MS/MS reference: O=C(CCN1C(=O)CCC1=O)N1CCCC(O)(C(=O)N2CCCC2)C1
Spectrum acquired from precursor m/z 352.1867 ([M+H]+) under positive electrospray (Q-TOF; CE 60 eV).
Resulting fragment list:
98.060 100
72.081 91
110.060 83
100.076 75
126.055 40
112.040 25
84.045 25
154.050 23
Collision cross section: 177.5
